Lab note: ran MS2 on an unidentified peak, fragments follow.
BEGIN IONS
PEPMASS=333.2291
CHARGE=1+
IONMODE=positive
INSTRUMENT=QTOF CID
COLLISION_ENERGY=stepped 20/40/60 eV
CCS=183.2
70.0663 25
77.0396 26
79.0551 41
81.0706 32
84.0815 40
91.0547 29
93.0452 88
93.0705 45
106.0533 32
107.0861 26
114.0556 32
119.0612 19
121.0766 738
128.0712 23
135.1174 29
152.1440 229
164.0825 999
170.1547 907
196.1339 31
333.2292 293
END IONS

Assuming [M+H]+, subtracting the adduct gives 333.2291 - 1.0073 = 332.2218 Da for the neutral.
A 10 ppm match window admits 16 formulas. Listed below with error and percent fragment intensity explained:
C15H29FN4O3 -1.6 ppm, 43%
C18H28N4O2 +1.8 ppm, 99%
C16H33N2O3P -3.2 ppm, 43%
C13H29ClN8 +4.4 ppm, 43%
C11H25FN10O +6.4 ppm, 67%
No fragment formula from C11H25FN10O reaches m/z 114.0556, yet C18H28N4O2 explains it as C5H8NO2+.
Formula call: C18H28N4O2 | +1.8 ppm | RDBE 7
Formulas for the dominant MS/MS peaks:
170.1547 C10H20NO+, loss of C8H9N3O
164.0825 C8H10N3O+, loss of C10H19NO
152.1440 C10H18N+, loss of C8H11N3O2
121.0766 C7H9N2+, loss of C11H20N2O2
106.0533 C6H6N2+, loss of C12H23N2O2
93.0705 C7H9+, loss of C11H20N4O2
93.0452 C5H5N2+, loss of C13H24N2O2
84.0815 C5H10N+, loss of C13H19N3O2; tetrahydropyridinium (piperidine type)
79.0551 C6H7+, loss of C12H22N4O2
Putative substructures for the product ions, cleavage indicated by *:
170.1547 *N1CCC(O)C(C2CCCC2)C1
164.0825 *C(=O)NCCc1nccnc1C
152.1440 *C1CCN(*)CC1C1CCCC1
121.0766 *CCc1nccnc1C
Identified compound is rac-(3R,4R)-3-cyclopentyl-4-hydroxy-N-[2-(3-methylpyrazin-2-yl)ethyl]piperidine-1-carboxamide; C18H28N4O2; c1cnc(C)c(CCNC(=O)N2CCC(O)C(C3CCCC3)C2)n1
